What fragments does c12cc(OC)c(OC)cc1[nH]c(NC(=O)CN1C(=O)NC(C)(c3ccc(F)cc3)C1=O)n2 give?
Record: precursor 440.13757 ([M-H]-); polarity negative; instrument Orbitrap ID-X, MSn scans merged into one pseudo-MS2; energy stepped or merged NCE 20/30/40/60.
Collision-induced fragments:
'41.99839','7.9'
'64.01924','9.0'
'65.01448','12.3'
'65.99850','11.7'
'66.00974','4.3'
'89.01460','2.8'
'117.00960','4.8'
'132.02046','6.1'
'134.03605','13.3'
'160.01525','78.7'
'162.03076','43.1'
'177.05426','23.2'
'188.01012','100.0'
'192.07760','2.9'
'202.02574','6.6'
'203.03354','89.4'
'218.05685','20.0'
'410.09078','4.1'
'425.11468','4.8'
'440.13769','21.0'
